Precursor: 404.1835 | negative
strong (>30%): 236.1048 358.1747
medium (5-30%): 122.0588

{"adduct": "[M+HCOO]-", "formula": "C19H25N3O4", "fragments": "358.1747 C19H24N3O4-; 236.1048 C11H14N3O3-", "neutral_losses": "CH2O2 (formic acid from the adduct) to 358.1747", "smiles": "c1cc(COCC(=O)NC2CC(Cn3cccn3)CC2O)ccc1OC", "instrument": "Bruker timsTOF Pro 2", "collision_energy": "stepped 20/40 eV", "ccs": "196.8"}
